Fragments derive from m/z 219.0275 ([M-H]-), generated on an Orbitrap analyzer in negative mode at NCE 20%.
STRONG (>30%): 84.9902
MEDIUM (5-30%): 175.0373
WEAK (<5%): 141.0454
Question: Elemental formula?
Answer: C9H7F3O3
Question: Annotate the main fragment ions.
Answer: 175.0373 C8H6F3O-, 84.9902 CF3O-
Question: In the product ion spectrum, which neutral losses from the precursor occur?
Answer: CO2 (carbon dioxide) to 175.0373
Question: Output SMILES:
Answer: O=C(O)Cc1cccc(OC(F)(F)F)c1
